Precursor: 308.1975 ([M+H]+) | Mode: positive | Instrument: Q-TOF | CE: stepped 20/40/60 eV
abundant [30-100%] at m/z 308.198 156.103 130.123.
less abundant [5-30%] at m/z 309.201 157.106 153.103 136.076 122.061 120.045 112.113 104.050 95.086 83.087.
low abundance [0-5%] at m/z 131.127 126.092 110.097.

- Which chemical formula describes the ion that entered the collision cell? C16H26N3O3+
- Assigned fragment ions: 156.103 C8H14NO2+, 153.103 C8H13N2O+, 136.076 C8H10NO+, 130.123 C7H16NO+, 120.045 C7H6NO+, 112.113 C7H14N+, 104.050 C7H6N+, 95.086 C7H11+
- Interpret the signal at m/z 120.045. C7H6NO+
- Product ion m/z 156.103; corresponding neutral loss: C8H12N2O
- Identify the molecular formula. C16H25N3O3
- Identify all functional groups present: alcohol; methoxy; urea; pyridine; pyrrolidine
- SMILES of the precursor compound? COc1ncccc1CCNC(=O)N1CC(C)C(C)(CO)C1
